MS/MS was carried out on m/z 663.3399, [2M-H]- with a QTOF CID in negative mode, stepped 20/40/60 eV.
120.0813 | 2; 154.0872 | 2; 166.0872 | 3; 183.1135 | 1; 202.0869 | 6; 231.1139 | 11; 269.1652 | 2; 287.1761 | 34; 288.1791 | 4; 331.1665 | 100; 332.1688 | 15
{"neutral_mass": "332.1736", "formula": "C18H24N2O4", "fragments": "331.1665 C18H23N2O4-; 287.1761 C17H23N2O2-; 231.1139 C13H15N2O2-", "smiles": "Cc1cc(C)c(C(=O)O)cc1NC(=O)C1CC(=O)N(CC(C)C)C1"}
